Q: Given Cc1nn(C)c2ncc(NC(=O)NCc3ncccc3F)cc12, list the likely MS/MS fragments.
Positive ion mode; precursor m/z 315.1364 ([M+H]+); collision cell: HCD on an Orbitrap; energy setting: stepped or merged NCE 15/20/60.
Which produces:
127.066 (100, C6H8FN2+), 128.051 (86), 189.077 (64, C9H9N4O+), 153.046 (11, C7H6FN2O+), 163.098 (11, C8H11N4+), 137.035 (8), 148.051 (8, C7H6N3O+), 110.040 (8, C6H5FN+), 98.040 (6, C5H5FN+), 83.029 (4), 174.054 (4, C8H6N4O+), 121.040 (4), 315.136 (3, C15H16FN6O+)
